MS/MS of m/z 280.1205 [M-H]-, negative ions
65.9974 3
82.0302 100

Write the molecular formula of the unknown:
C15H15N5O
What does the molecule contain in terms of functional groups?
pyridine; pyrimidine
Canonical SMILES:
C(Nc1cc(C)nc(-c2ccncc2)n1)c1cc(C)on1
Instrument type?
Bruker timsTOF Pro 2
Collision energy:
60 eV
Collision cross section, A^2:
184.2
